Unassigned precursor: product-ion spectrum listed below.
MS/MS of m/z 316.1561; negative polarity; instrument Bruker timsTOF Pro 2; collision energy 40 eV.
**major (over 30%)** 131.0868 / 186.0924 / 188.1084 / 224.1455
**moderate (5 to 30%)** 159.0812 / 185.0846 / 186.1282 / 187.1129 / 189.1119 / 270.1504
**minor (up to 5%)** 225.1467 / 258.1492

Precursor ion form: [M-H]-. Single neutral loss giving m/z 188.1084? C6H8O3. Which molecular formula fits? C18H23NO4. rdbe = 8. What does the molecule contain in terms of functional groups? carboxylic acid, amide, benzene ring. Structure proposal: O=C(O)CN(C(=O)c1ccc2c(c1)CCCC2)C1CCOCC1.
